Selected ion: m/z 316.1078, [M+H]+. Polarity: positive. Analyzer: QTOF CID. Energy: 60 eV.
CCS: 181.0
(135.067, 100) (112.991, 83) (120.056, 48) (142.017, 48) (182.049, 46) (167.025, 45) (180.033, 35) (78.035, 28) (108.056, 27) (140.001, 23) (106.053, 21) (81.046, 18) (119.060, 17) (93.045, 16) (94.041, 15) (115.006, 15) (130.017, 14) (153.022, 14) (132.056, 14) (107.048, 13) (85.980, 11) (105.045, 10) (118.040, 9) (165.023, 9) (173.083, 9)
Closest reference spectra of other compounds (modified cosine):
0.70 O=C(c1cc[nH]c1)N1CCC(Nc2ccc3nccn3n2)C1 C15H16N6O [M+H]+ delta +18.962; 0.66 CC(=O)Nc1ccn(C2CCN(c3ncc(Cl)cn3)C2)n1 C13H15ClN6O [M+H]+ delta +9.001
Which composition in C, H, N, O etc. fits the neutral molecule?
C14H14ClN7
Which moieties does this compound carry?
pyrrolidine, imidazole, pyrimidine, aryl chloride
Structural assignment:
Clc1cnc(N2CCC(Nc3ccc4nccn4n3)C2)nc1
